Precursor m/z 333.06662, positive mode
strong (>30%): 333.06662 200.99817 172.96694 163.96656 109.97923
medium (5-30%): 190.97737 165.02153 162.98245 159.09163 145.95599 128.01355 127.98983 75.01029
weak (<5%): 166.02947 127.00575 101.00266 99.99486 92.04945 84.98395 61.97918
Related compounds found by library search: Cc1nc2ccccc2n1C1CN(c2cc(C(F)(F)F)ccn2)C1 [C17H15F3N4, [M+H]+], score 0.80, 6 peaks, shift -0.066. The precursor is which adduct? [M+H]+. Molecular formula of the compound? C16H14Cl2N4. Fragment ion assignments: 200.99817 C8H7Cl2N2+, 172.96694 C6H3Cl2N2+, 109.97923 C5HClN+. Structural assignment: Cc1nc2ccccc2n1C1CN(c2ncc(Cl)cc2Cl)C1. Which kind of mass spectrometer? Orbitrap ID-X, MSn scans merged into one pseudo-MS2. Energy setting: merged NCE 20/30/40/60.
